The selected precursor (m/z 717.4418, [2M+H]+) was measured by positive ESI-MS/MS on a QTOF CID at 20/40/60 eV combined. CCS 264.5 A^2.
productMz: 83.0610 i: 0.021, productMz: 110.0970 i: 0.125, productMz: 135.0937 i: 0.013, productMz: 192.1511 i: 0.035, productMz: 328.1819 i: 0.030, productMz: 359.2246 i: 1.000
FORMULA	C20H27FN4O
RDBE	9
GROUPS	amide; tertiary amine; benzene ring; piperidine; imidazole; aryl fluoride
SMILES	CN(CC1CCCN(C)C1c1cncn1C)C(=O)Cc1cccc(F)c1
